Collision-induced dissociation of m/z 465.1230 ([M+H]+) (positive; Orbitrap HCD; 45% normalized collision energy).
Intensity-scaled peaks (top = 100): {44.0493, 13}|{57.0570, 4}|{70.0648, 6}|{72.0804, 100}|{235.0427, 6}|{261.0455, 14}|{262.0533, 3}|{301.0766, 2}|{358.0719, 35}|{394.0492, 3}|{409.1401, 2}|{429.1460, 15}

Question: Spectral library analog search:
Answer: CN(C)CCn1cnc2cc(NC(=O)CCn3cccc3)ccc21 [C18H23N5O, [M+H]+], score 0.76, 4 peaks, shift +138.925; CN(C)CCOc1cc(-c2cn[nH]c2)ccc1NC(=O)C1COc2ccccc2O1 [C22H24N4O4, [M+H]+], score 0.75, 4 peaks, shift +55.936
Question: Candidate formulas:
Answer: C15H27ClF6N2OS2 (-0.1 ppm), C14H27F6N2O2PS2 (+0.3 ppm), C31H16N2O3 (-0.8 ppm), C18H18ClF5N6O (+1.4 ppm), C22H22ClFN2O6 (+1.5 ppm); 188 CHNOPSFCl formulas within 5 ppm
Question: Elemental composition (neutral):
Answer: C18H18ClF5N6O
Question: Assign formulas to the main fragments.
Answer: 429.1460 C18H18F5N6O+, 358.0719 C14H9F5N5O+, 72.0804 C4H10N+
Question: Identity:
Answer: Cevipabulin
Question: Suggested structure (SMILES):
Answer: c1(F)cc(OCCCNC)cc(F)c1-c1c(Cl)nc2ncnn2c1NC(C)C(F)(F)F
